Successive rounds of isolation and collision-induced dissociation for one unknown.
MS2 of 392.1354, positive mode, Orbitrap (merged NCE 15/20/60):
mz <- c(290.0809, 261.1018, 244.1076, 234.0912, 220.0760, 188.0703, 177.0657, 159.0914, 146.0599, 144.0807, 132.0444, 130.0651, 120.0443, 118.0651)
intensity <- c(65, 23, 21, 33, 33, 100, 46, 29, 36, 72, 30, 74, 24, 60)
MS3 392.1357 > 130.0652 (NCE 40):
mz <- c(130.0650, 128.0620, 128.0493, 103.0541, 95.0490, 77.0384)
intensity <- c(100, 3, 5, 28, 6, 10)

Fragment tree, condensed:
C20H18N5O4+ -(C11H10N4O4)-> C9H8N+
Which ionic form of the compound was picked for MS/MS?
[M+H]+
Which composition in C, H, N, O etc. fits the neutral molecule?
C20H17N5O4
Give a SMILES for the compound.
O=C(Cn1nnc2ccccc2c1=O)NC(Cc1c[nH]c2ccccc12)C(=O)O
